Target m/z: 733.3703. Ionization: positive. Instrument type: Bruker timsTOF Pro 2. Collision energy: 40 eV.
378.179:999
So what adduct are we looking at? [2M+Na]+. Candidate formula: C20H25N3O3. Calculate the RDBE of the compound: 10.
